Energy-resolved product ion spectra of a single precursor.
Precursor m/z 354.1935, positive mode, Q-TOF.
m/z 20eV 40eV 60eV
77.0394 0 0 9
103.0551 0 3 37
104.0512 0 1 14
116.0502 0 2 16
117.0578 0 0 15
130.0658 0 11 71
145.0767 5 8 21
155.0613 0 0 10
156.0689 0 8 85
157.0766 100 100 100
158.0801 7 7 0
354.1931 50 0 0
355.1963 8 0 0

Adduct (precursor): [M+H]+
Major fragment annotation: 157.0766 C10H9N2+, 156.0689 C10H8N2+, 155.0613 C10H7N2+, 145.0767 C9H9N2+
From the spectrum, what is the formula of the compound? C19H23N5O2
Structure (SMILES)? CCn1cc(OC2COCC2NCc2nccn2-c2ccccc2)cn1
Proposed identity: (3S,4S)-4-[(1-ethyl-1H-pyrazol-4-yl)oxy]-N-[(1-phenyl-1H-imidazol-2-yl)methyl]oxolan-3-amine
